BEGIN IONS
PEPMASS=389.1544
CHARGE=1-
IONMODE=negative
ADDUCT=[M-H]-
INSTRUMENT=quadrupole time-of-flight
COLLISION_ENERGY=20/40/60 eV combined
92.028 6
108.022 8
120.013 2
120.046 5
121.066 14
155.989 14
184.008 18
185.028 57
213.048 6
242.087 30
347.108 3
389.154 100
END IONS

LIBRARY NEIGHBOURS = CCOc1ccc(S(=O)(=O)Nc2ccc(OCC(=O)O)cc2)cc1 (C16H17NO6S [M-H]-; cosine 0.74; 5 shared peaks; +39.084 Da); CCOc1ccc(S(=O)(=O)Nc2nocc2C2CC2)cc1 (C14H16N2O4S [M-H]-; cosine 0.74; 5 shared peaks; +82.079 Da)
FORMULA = C20H26N2O4S
FRAGMENTS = 242.087 C11H16NO3S-; 185.028 C8H9O3S-; 155.989 C6H4O3S-; 121.066 C8H9O-; 92.028 C6H4O-
SMILES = CCCN(CC(=O)Nc1ccccc1C)S(=O)(=O)c1ccc(OCC)cc1
